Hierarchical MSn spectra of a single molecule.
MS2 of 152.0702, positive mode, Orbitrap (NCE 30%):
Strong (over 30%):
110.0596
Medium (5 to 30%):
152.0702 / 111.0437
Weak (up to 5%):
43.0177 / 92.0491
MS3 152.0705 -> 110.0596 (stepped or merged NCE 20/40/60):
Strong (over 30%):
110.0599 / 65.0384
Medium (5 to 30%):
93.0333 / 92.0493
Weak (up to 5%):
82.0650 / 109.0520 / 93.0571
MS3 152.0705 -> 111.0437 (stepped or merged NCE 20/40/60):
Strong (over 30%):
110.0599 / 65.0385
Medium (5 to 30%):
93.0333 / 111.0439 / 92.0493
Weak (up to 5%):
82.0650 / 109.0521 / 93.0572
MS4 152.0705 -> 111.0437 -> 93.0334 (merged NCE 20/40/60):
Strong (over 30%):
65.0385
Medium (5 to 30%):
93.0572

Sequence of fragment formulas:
C8H10NO2+ -(C2H2O)-> C6H8NO+
C8H10NO2+ -(C2H3N)-> C6H7O2+ -(H2O)-> C6H5O+
adduct: [M+H]+
formula: C8H9NO2
name: 3-Acetamidophenol
smiles: CC(=O)Nc1cccc(O)c1
